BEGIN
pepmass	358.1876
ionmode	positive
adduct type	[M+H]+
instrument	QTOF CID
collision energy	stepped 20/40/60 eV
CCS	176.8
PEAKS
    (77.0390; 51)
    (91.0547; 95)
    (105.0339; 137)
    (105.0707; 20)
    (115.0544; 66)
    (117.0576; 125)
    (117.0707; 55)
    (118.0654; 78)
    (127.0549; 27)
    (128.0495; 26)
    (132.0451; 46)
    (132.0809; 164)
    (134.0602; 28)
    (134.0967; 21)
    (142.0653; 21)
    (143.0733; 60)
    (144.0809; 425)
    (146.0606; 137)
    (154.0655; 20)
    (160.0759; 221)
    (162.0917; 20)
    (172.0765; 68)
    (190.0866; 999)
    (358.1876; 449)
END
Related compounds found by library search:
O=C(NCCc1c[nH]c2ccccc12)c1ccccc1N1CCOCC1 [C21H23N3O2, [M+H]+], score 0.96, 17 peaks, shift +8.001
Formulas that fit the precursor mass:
C18H23N5O3 (+0.7 ppm), C16H25F2N5S (+1.3 ppm), C18H23F4N3 (-7.0 ppm), C10H24FN7O6 (+8.7 ppm), C16H33Cl2NO3 (-9.6 ppm); 45 CHNOPSFCl formulas within 10 ppm
Elemental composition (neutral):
C18H23N5O3
What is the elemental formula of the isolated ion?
C18H24N5O3+
Compute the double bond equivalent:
10
What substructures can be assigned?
amide; aniline nitrogen; benzene ring; morpholine
Identify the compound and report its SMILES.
Cc1n[nH]c(C2CN(C(=O)c3ccccc3N3CCOCC3)CCO2)n1
